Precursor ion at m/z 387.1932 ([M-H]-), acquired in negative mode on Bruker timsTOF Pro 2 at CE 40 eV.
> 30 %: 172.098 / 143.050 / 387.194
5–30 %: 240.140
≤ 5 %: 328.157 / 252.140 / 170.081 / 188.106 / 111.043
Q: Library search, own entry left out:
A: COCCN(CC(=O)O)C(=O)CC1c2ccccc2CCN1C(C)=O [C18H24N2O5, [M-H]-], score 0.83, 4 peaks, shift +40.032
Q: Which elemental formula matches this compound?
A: C21H28N2O5
Q: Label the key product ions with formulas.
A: 328.157 C19H22NO4-, 240.140 C16H18NO-, 172.098 C8H14NO3-, 143.050 C10H7O-
Q: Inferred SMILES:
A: COC(C(=O)O)C1CCN(C(=O)CC2c3ccccc3CCN2C(C)=O)CC1
Q: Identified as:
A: 2-{1-[2-(2-acetyl-1,2,3,4-tetrahydroisoquinolin-1-yl)acetyl]piperidin-4-yl}-2-methoxyacetic acid
